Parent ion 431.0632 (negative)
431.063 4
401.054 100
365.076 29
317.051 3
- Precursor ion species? [M-H]-
- Formulas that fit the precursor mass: C9H18ClF5N8S2 (+0.1 ppm), C21H18ClFN2O3S (-1.4 ppm), C15H17ClN4O9 (+4.8 ppm), C16H18ClFN4O5S (+7.9 ppm), C12H17ClN10O2S2 (+9.0 ppm); 338 CHNOPSFCl formulas within 10 ppm
- Proposed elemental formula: C21H18ClFN2O3S
- Parent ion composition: C21H17ClFN2O3S-
- What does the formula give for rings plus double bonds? 13
- Substructure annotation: amide, alcohol, benzene ring, thiophene, aryl fluoride, aryl chloride
- Deduced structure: O=C(NC(CO)c1ccc(Cl)c(F)c1)c1ccc(CNC(=O)c2cccs2)cc1
- Which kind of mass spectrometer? Bruker timsTOF Pro 2
- CE: 20 eV
- CCS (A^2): 214.1
